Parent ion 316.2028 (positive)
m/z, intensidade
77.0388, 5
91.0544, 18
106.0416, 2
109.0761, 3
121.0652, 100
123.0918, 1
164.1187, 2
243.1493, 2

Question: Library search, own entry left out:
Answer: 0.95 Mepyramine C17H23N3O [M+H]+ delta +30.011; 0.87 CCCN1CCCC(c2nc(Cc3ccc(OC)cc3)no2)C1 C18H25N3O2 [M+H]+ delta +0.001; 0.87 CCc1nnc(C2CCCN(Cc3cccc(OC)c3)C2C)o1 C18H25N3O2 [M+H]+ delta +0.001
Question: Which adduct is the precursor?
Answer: [M+H]+
Question: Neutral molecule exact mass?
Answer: 315.1947
Question: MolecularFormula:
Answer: C18H25N3O2
Question: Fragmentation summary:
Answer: 121.0652 C8H9O+; 91.0544 C7H7+; 77.0388 C6H5+
Question: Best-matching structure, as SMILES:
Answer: COc1cccc(Cn2nc(C)c(C3COCCN3C)c2C)c1
Question: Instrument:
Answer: Bruker timsTOF Pro 2
Question: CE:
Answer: 40 eV
Question: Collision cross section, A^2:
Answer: 180.1
